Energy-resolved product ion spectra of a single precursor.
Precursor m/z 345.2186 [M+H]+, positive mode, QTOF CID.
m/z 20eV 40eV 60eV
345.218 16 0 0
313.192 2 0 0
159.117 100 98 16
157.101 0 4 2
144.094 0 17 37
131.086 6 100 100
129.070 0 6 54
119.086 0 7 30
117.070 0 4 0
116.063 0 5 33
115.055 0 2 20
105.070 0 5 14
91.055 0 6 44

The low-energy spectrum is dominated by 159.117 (C12H15+), the high-energy spectrum by 131.086 (C10H11+).
fragments	159.117 C12H15+, 144.094 C11H12+, 131.086 C10H11+, 129.070 C10H9+, 119.086 C9H11+, 116.063 C9H8+, 115.055 C9H7+, 105.070 C8H9+
formula	C20H28N2O3
smiles	COC(=O)N1CCCN(C(=O)C2(c3cc(C)cc(C)c3)CCC2)CC1
